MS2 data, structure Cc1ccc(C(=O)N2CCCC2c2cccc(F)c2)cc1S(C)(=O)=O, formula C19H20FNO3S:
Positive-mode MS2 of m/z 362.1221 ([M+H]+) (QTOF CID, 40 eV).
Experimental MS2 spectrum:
strong (>30%): 197.028 [C9H9O3S+]
medium (5-30%): 109.046 [C7H6F+] 149.077 [C10H10F+]
weak (<5%): 169.033
